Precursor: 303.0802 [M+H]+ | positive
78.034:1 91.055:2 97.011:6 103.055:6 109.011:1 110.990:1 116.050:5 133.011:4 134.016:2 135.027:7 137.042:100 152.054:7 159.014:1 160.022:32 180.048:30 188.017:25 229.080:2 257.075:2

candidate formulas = C15H14N2O3S (+1.4 ppm), C15H12ClFN4 (-1.8 ppm), C12H12F6O2 (-4.1 ppm), C7H19ClN6OS2 (-7.0 ppm); 60 CHNOPSFCl formulas within 10 ppm
formula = C15H14N2O3S
fragments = 180.048 C9H10NOS+; 160.022 C9H6NS+; 152.054 C8H10NS+; 137.042 C8H9S+; 135.027 C8H7S+
groups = carboxylic acid, amide, pyridine, pyrrolidine, thiophene
smiles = O=C(O)c1ccc(C(=O)N2CCCC2c2ccsc2)cn1
instrument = Bruker timsTOF Pro 2
collision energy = 40 eV
ccs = 167.6
